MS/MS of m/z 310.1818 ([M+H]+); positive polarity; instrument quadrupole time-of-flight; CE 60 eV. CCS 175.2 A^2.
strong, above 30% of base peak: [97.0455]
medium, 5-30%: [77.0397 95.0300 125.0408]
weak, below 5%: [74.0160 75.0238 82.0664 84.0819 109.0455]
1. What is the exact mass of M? 309.1740
2. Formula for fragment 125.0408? C7H6FO+
3. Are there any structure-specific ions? 109.0455 = fluorobenzyl; 84.0819 = tetrahydropyridinium (piperidine type)
4. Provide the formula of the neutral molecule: C17H24FNO3
5. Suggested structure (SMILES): CC(C)COC1CCN(C(C(=O)O)c2ccc(F)cc2)CC1
